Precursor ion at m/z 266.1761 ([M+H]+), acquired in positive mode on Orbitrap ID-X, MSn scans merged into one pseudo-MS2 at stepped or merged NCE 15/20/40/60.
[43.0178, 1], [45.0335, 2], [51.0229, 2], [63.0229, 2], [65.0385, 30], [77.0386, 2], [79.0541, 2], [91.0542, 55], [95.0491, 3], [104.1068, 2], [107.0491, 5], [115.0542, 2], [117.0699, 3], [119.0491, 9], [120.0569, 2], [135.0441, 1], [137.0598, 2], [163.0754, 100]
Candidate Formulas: C12H24FNO4 (-0.4 ppm), C8H23N7OS (+1.3 ppm), C15H23NO3 (+3.9 ppm), C13H25F2NS (+4.7 ppm)
Formula: C15H23NO3
Fragments: 163.0754 C10H11O2+; 91.0542 C7H7+; 65.0385 C5H5+
Smiles: CC(NCC(O)C(C)C)c1ccc2c(c1)OCCO2
